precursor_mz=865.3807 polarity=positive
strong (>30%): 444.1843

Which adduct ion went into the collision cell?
[2M+Na]+
Calc. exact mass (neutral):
421.1936
MolecularFormula:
C23H27N5OS
Which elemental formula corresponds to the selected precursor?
C46H54N10NaO2S2+
Instrument:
Bruker timsTOF Pro 2
Energy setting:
40 eV
CCS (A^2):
276.0
